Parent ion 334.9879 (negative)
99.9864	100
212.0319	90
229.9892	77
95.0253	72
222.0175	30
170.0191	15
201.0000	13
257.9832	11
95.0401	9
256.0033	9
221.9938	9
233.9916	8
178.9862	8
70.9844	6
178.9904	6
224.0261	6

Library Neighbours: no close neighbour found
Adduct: [M-H]-
Neutral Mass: 335.9947
Formula: C12H8ClF3N2O2S
Precursor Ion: C12H7ClF3N2O2S-
Fragments: 221.9938 C8H4ClF3NO-, 99.9864 C3H2NOS-, 70.9844 C2HNS-
Smiles: O=C(NCc1csc(=O)[nH]1)c1ccc(C(F)(F)F)cc1Cl
Instrument: Bruker timsTOF Pro 2
Collision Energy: 40 eV
Ccs: 171.0
